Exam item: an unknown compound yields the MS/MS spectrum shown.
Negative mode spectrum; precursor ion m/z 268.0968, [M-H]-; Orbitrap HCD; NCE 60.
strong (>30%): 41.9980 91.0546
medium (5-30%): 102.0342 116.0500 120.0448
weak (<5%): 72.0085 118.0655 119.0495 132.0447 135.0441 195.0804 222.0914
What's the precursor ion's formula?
C16H14NO3-
Which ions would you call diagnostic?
41.9980 = cyanate
Neutral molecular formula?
C16H15NO3
What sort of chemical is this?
Organic acids and derivatives > Carboxylic acids and derivatives
Deduced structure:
O=C(NC(Cc1ccccc1)C(=O)O)c1ccccc1
Name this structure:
N-Benzoyl-l-phenylalanine
Where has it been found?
Penicillium brevicompactum
